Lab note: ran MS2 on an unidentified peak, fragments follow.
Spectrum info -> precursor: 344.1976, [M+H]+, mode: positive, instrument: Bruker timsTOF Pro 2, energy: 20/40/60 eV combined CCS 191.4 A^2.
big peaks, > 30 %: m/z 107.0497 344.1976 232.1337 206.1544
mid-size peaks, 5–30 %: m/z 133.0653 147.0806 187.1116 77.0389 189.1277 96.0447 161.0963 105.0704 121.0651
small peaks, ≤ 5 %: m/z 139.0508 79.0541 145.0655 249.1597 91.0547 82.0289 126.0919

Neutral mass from [M+H]+: 344.1976 - 1.0073 = 343.1903 Da.
Formula: C19H25N3O3, +2.1 ppm, RDBE 9 (one of 40 candidates at 10 ppm).
Fragment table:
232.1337 C14H18NO2+, loss of C5H8N2O
206.1544 C13H20NO+, loss of C6H6N2O2
147.0806 C10H11O+, loss of C9H15N3O2
133.0653 C9H9O+, loss of C10H17N3O2
107.0497 C7H7O+, loss of C12H19N3O2; hydroxybenzyl
Which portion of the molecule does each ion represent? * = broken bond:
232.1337 *C(=O)N1CCC(CCc2ccc(O)cc2)CC1
206.1544 *N1CCC(CCc2ccc(O)cc2)CC1
133.0653 *C(*)CCc1ccc(O)cc1
107.0497 *Cc1ccc(O)cc1
The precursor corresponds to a C19H25N3O3 species with structure Cc1cc(CNC(=O)N2CCC(CCc3ccc(O)cc3)CC2)on1.
